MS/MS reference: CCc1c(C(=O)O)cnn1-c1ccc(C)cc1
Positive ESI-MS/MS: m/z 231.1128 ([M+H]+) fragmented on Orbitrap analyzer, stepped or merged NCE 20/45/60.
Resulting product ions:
91.0540 13 C7H7+
117.0572 8
130.0650 8
131.0728 4
132.0806 6
144.0807 3
146.0964 5
159.0915 10 C10H11N2+
171.0918 4 C11H11N2+
172.0996 8 C11H12N2+
187.1228 8 C12H15N2+
231.1124 100 C13H15N2O2+
